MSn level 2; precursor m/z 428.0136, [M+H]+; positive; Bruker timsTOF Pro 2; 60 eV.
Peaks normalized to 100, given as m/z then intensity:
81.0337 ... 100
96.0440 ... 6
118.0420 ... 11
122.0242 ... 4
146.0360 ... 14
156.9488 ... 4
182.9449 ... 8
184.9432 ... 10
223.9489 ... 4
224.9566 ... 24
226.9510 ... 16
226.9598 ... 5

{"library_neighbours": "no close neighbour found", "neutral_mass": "427.0055", "formula": "C20H14BrNO5", "smiles": "O=C(c1cc(=O)c2cc(Br)ccc2o1)N(Cc1ccco1)Cc1ccco1"}
